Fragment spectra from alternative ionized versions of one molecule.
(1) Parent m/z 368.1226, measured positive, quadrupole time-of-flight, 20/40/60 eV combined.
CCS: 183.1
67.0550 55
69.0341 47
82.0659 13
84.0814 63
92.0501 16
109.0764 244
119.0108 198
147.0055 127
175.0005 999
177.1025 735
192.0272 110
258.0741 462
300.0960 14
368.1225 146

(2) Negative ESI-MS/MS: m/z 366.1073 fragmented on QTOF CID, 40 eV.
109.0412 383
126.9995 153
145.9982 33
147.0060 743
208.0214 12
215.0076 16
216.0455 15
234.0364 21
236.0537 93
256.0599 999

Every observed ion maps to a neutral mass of 367.1153 from 368.1226 as [M+H]+, 367.1146 from 366.1073 as [M-H]-.
{"formula": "C17H16F3N3O3", "fragments": "from the [M-H]- precursor, 256.0599 C12H9F3NO2-; 147.0060 C6H2F3O-; 145.9982 C6HF3O-; 126.9995 C6HF2O-; 109.0412 C5H5N2O-", "smiles": "O=C(NC1(c2noc(C3CC3)n2)CCCC1)c1cc(F)c(F)c(O)c1F"}
